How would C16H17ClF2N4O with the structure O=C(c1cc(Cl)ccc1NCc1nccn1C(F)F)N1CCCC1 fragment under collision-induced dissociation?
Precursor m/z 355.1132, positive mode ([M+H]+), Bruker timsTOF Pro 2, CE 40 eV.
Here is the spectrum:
mz_array: [81.0450, 84.0811, 119.0422, 131.0420, 166.0063, 168.0219, 216.0331, 219.0690, 221.0763, 234.0434, 237.0796, 256.0455, 284.0407]
intensity_array: [10, 12, 29, 35, 100, 55, 7, 4, 3, 11, 7, 6, 53]
CCS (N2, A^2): 179.7
